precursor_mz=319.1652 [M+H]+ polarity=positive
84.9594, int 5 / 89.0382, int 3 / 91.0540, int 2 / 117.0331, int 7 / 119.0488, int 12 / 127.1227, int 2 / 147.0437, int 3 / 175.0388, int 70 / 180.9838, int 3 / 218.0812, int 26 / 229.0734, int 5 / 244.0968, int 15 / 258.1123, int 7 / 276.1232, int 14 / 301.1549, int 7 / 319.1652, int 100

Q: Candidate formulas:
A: C17H22N2O4 (-0.1 ppm), C10H19F5N6 (-3.8 ppm), C18H18N6 (-4.3 ppm); 17 CHNOPSFCl formulas within 5 ppm
Q: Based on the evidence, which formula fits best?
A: C17H22N2O4
Q: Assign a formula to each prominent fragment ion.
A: 301.1549 C17H21N2O3+, 276.1232 C15H18NO4+, 258.1123 C15H16NO3+, 244.0968 C14H14NO3+, 218.0812 C12H12NO3+, 175.0388 C10H7O3+, 119.0488 C8H7O+, 117.0331 C8H5O+
Q: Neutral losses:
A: H2O (water) to 301.1549
Q: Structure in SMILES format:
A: COc1cccc2cc(C(=O)N3CCN(CC(C)O)CC3)oc12
Q: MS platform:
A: Orbitrap ID-X
Q: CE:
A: NCE 20/45/60 merged
